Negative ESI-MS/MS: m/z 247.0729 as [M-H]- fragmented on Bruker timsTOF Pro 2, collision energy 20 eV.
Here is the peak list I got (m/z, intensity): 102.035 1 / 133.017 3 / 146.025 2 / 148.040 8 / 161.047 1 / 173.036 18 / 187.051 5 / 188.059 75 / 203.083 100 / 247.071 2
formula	C12H12N2O4
precursor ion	C12H11N2O4-
smiles	c1(-c2cc(C(=O)O)[nH]n2)ccc(OC)c(OC)c1
